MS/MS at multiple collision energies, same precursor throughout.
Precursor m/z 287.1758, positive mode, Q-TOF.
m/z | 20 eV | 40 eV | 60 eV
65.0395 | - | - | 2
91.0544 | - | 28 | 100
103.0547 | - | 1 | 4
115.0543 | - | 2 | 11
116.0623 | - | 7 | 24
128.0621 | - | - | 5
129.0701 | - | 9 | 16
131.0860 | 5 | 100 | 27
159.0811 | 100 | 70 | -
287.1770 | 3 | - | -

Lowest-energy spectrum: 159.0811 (C11H11O+) on top. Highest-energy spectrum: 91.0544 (C7H7+) on top.
By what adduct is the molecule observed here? [M+H]+. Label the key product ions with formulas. 159.0811 C11H11O+, 131.0860 C10H11+, 129.0701 C10H9+, 116.0623 C9H8+, 115.0543 C9H7+, 91.0544 C7H7+. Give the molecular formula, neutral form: C17H22N2O2. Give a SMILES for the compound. C(NC(=O)c1cccc2c1CCCC2)C1(C)CCC(=O)N1.
